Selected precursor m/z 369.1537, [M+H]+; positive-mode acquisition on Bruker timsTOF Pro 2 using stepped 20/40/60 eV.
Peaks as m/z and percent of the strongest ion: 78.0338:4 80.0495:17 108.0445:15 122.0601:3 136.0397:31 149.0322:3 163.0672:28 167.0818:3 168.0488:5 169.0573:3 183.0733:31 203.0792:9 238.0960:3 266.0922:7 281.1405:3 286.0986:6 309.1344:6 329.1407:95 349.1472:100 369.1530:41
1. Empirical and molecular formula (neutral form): C17H19F3N4O2
2. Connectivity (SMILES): CN(CC1CCc2nc(C(F)(F)F)cn2C1)C(=O)c1ccn(C)c(=O)c1
